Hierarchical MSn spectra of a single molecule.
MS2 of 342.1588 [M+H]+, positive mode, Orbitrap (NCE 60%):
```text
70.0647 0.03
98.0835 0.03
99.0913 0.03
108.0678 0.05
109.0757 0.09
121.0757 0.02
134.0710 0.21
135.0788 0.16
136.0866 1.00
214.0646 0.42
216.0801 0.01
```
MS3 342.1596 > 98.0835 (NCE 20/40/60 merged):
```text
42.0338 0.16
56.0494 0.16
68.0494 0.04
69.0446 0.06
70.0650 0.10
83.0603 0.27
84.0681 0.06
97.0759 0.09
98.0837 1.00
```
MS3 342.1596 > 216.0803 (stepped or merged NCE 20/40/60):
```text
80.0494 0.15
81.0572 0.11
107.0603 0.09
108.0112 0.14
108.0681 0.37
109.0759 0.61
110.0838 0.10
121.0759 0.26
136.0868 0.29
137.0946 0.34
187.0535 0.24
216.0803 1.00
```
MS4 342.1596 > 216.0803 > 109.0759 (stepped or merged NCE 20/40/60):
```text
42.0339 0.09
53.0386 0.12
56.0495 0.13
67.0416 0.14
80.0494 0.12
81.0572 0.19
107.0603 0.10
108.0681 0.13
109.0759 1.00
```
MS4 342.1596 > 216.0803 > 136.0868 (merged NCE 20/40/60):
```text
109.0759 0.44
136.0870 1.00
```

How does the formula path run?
C14H24N5O3S+ -(C9H14N3O3S)-> C5H10N2+
C14H24N5O3S+ -(C6H10N2O)-> C8H14N3O2S+ -(C2H5NO2S)-> C6H9N2+
C14H24N5O3S+ -(C6H10N2O)-> C8H14N3O2S+ -(CH4O2S)-> C7H10N3+
formula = C14H23N5O3S
smiles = CN1CCN(C(=O)C2c3cnn(C)c3CCN2S(C)(=O)=O)CC1
